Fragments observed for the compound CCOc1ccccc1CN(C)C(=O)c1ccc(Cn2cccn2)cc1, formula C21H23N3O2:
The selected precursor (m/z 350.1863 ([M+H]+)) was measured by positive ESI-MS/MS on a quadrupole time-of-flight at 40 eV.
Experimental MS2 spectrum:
peak_list:
  185.071: 18
  164.107: 4
  157.077: 8
  149.060: 8
  135.081: 71
  121.029: 10
  119.050: 7
  117.070: 7
  107.086: 21
  107.049: 19
  91.055: 100
  79.055: 4
